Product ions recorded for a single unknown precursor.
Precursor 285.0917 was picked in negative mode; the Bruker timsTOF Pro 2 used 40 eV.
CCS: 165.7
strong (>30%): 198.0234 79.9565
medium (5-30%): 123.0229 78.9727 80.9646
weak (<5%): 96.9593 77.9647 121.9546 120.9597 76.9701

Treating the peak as [M-H]- leaves a neutral of 285.0917 + 1.0073 = 286.0990 Da.
My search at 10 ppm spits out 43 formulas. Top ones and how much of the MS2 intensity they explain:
C12H18N2O4S +0.9 ppm, 100%
C9H19FN2O5S -3.1 ppm, 60%
C7H19ClN6O2S +3.9 ppm, 55%
The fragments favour C12H18N2O4S (+0.9 ppm; RDBE 5).
Annotated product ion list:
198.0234 C8H8NO3S-, loss of C4H9NO
123.0229 C2H7N2O2S-, loss of C10H10O2
96.9593 HO4S-, loss of C12H16N2
79.9565 O3S-, loss of C12H17N2O
78.9727 HNO2S-, loss of C12H16NO2
77.9647 NO2S-, loss of C12H17NO2
Formula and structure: C12H18N2O4S; Cc1ccc(C(CC(=O)O)NS(=O)(=O)N(C)C)cc1
